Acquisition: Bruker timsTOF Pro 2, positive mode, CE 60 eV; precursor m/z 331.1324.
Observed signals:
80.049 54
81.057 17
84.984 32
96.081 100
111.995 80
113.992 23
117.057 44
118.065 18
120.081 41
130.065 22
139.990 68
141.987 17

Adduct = [M+H]+
Formula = C17H19ClN4O
Rdbe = 10
Smiles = CN1CCC(CNC(=O)c2ccncc2Cl)C1c1cccnc1
